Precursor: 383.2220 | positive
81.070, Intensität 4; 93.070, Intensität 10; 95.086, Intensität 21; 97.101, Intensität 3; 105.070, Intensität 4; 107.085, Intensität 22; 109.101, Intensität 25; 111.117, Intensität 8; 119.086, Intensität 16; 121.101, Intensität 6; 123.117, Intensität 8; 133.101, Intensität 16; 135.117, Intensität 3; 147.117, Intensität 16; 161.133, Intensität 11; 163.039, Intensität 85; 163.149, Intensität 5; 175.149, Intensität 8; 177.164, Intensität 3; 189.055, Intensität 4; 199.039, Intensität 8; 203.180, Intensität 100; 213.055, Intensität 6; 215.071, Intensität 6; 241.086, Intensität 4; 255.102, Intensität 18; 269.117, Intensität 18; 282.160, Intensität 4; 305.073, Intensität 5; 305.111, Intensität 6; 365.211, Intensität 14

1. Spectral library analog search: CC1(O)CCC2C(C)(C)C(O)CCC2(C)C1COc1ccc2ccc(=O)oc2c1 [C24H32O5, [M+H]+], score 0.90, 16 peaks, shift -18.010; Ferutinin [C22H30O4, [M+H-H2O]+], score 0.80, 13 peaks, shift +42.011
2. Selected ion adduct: [M+H]+
3. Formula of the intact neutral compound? C24H30O4
4. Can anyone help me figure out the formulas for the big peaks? 203.180 C15H23+, 163.039 C9H7O3+, 109.101 C8H13+, 107.085 C8H11+, 95.086 C7H11+
5. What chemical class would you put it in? Coumarins and derivatives
6. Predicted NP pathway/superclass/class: Shikimates and Phenylpropanoids / Coumarins / Simple coumarins
7. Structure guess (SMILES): C1CC(O)C(C)(C)C2CC=C(C)C(COc3ccc4ccc(=O)oc4c3)C12C
8. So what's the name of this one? (3'alpha,5'alpha,9'xi,10'beta)-O-(3-Hydroxy-7-drimen-11-yl)umbelliferone
9. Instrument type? Orbitrap ID-X
10. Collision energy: 20% (normalized)
